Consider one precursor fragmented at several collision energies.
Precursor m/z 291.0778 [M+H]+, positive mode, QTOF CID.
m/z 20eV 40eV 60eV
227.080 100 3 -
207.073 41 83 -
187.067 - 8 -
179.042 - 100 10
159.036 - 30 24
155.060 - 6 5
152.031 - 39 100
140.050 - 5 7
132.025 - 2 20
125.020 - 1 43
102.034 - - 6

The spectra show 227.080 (C11H10F3N2+) as the strongest signal at low energy, with 152.031 (C8H4F2N+) taking its place at high energy.
1. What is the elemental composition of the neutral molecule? C12H13F3N2OS
2. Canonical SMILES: CC(CNc1cc(C#N)ccc1C(F)(F)F)S(C)=O
